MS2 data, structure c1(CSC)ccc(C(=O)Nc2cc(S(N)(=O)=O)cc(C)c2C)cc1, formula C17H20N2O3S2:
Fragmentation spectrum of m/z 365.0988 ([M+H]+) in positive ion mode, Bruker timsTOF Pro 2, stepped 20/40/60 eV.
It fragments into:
# m/z	relative abundance (%)	Annotation
118.042	40	C8H6O+
119.050	100	C8H7O+
165.037	48	C9H9OS+
192.048	35
237.116	36	C16H15NO+
238.122	33	C16H16NO+
285.083	57	C16H15NO2S+
317.096	43	C16H17N2O3S+
